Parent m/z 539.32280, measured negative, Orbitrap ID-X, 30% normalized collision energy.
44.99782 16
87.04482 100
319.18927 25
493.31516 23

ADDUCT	[M+HCOO]-
FORMULA	C28H46O7
PRECURSOR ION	C29H47O9-
FRAGMENTS	493.31516 C28H45O7-, 87.04482 C4H7O2-
CLASS	Steroids and steroid derivatives / Bile acids, alcohols and derivatives
NP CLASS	Terpenoids / Steroids
NAME	Panuosterone
SMILES	CC(C)C(C)(O)CC(O)C(C)(O)C1CCC2(O)C3=CC(=O)C4CC(O)C(O)CC4(C)C3CCC12C
REPORTED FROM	Tapinella panuoides
